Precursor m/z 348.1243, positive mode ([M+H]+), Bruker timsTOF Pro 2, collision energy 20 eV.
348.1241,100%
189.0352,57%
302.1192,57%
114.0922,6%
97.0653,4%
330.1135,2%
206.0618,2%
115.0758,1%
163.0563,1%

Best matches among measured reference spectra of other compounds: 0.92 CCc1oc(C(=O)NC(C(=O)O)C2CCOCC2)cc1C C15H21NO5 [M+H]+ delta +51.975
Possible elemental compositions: C18H18FNO5 (+0.4 ppm), C16H20F3NO2S (+1.0 ppm), C14H22FN3O2S2 (+9.4 ppm); 77 CHNOPSFCl formulas within 10 ppm
Formula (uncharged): C18H18FNO5
Can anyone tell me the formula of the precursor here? C18H19FNO5+
Main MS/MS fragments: 302.1192 C17H17FNO3+; 189.0352 C11H6FO2+; 114.0922 C6H12NO+; 97.0653 C6H9O+
Neutral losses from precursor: CH2O2 (formic acid (or H2O + CO)) to 302.1192
Structure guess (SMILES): o1c(C(=O)NC(C(=O)O)C2CCCOC2)ccc1-c1ccc(F)cc1
